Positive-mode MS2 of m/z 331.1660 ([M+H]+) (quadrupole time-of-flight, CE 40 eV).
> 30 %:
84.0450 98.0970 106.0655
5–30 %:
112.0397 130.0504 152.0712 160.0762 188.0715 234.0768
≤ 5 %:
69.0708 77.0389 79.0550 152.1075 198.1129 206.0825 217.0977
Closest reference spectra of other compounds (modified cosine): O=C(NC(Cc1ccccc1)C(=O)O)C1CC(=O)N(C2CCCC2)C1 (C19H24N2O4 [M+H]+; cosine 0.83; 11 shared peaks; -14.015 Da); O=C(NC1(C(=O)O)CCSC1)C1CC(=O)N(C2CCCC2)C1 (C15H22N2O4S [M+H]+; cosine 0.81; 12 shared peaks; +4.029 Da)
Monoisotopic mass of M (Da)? 330.1580
Possible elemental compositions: C11H28ClN4O3P (-0.1 ppm), C18H22N2O4 (+2.3 ppm), C16H24F2N2OS (+3.0 ppm), C10H26N4O6S (+4.3 ppm), C13H22F4N2O3 (+6.3 ppm); 48 CHNOPSFCl formulas within 10 ppm
What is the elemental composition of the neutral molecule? C18H22N2O4
MS2 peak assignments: 234.0768 C12H12NO4+; 152.0712 C8H10NO2+; 106.0655 C7H8N+; 98.0970 C6H12N+; 84.0450 C4H6NO+
Structure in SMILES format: O=C(O)CN(C(=O)C1CC(=O)N(C2CCCC2)C1)c1ccccc1
